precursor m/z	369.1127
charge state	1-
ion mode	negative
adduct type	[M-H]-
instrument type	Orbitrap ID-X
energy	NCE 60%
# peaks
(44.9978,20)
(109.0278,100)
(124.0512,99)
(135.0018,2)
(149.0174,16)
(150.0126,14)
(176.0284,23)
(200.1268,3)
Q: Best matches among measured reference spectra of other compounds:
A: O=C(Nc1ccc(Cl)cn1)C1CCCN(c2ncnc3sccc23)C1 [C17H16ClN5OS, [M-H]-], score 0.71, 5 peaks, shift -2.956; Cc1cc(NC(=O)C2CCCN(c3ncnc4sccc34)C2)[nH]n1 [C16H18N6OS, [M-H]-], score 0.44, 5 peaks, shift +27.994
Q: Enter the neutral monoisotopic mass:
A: 370.1212
Q: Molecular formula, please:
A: C17H18N6O2S
Q: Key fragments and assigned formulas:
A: 176.0284 C8H6N3S-, 150.0126 C6H4N3S-, 149.0174 C7H5N2S-, 124.0512 C5H6N3O-
Q: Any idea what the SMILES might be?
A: COc1cc(NC(=O)C2CCCN(c3ncnc4sccc34)C2)ncn1
